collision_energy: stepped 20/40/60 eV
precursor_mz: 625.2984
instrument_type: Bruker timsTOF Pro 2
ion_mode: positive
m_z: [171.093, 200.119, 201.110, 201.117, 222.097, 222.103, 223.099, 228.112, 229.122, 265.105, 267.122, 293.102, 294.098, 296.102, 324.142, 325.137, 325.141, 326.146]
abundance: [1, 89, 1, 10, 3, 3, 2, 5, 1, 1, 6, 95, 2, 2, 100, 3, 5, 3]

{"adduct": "[2M+Na]+", "neutral_mass": "301.1539", "formula": "C15H19N5O2", "smiles": "CNC(=O)NC(=O)CN(C)Cc1nc(C)c2ccccc2n1"}
